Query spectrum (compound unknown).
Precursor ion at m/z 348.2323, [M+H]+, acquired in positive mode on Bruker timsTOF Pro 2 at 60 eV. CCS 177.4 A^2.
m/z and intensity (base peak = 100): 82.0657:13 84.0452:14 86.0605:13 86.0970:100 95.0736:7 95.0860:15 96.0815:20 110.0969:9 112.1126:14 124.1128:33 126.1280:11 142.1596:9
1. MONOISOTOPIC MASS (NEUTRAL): 347.2243
2. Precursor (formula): C16H34N3O3S+
3. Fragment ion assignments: 124.1128 C8H14N+; 112.1126 C7H14N+; 96.0815 C6H10N+; 95.0860 C7H11+; 86.0970 C5H12N+
4. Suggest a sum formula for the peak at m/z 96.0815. C6H10N+
5. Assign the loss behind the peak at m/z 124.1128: C8H20N2O3S
6. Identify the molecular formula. C16H33N3O3S
7. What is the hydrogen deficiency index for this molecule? 2
8. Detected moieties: tertiary amine, sulfonamide, piperidine, morpholine
9. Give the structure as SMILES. CCN(CC)CCCC1CCN(S(=O)(=O)N2CCOCC2)CC1
